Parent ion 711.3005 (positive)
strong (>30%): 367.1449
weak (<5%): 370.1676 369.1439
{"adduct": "[2M+Na]+", "neutral_mass": "344.1558", "formula": "C19H24N2O2S", "fragments": "367.1449 C19H24N2NaO2S+", "instrument": "Bruker timsTOF Pro 2", "collision_energy": "20 eV"}
